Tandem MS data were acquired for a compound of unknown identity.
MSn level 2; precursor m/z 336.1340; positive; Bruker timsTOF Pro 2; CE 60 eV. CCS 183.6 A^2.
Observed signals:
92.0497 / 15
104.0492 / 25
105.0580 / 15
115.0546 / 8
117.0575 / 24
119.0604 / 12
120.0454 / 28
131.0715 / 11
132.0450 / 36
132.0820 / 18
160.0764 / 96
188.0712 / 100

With [M+H]+ as the ion type, we get M = 336.1340 - 1.0073 = 335.1267.
A 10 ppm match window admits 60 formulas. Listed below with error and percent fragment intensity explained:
C9H15F2N9O3 +0.4 ppm, 100%
C19H17N3O3 -0.8 ppm, 100%
C10H19FN7O3P -1.1 ppm, 100%
C14H18ClN7O +1.8 ppm, 97%
C16H18FN3O4 -4.2 ppm, 100%
Tied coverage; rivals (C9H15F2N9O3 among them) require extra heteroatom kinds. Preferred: C19H17N3O3, -0.8 ppm, RDBE 13.
Reading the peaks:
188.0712 C11H10NO2+, loss of C8H8N2O
160.0764 C10H10NO+, loss of C9H8N2O2
132.0820 C9H10N+, loss of C10H8N2O3
132.0450 C8H6NO+, loss of C11H12N2O2
120.0454 C7H6NO+, loss of C12H12N2O2
117.0575 C8H7N+, loss of C11H11N2O3
105.0580 C7H7N+, loss of C12H11N2O3
104.0492 C7H6N+, loss of C12H12N2O3
92.0497 C6H6N+, loss of C13H12N2O3
Each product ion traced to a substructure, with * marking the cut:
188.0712 *C(=O)c1ccc(N2CCCC2=O)cc1
160.0764 *c1ccc(N2CCCC2=O)cc1
132.0450 *CC(=O)Nc1ccccc1*
120.0454 *C(=O)Nc1ccccc1*
The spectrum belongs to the C19H17N3O3 compound O=C1CN(C(=O)c2ccc(N3CCCC3=O)cc2)c2ccccc2N1.
